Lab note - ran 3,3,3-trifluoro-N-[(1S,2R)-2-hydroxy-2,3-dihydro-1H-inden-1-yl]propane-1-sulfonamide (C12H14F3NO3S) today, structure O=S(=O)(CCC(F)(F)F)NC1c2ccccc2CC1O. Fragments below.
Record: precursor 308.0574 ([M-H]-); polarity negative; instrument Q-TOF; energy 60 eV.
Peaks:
| m/z | rel. int. | ion |
|---|---|---|
| 63.961 | 949 | O2S- |
| 64.970 | 471 | HO2S- |
| 73.009 | 71 |  |
| 79.980 | 191 | H2NO2S- |
| 91.055 | 817 | C7H7- |
| 103.054 | 136 | C8H7- |
| 116.050 | 721 | C8H6N- |
| 118.066 | 211 | C8H8N- |
| 128.049 | 92 | C9H6N- |
| 130.067 | 559 | C9H8N- |
| 143.000 | 115 | C3H5F2O2S- |
| 144.044 | 99 |  |
| 146.061 | 559 | C9H8NO- |
| 147.061 | 107 |  |
| 148.077 | 999 | C9H10NO- |
| 160.989 | 259 | C3H4F3O2S- |
Ion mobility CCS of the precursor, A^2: 171.8
